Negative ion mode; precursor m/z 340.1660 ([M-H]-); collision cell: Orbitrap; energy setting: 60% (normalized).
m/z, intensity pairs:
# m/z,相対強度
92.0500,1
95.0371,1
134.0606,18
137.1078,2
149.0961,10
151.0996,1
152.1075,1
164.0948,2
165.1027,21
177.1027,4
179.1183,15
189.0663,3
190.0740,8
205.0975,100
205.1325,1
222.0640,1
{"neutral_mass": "341.1739", "precursor_ion": "C19H22N3O3-", "fragments": "205.0975 C11H13N2O2-; 190.0740 C10H10N2O2-; 179.1183 C10H15N2O-; 165.1027 C9H13N2O-; 134.0606 C8H8NO-", "formula": "C19H23N3O3", "rdbe": "10", "groups": "amide; ketone; benzene ring; pyrimidine", "smiles": "n1c(C(C)(C)C)cc(=O)n(CC(=O)Nc2cccc(C(C)=O)c2)c1C"}
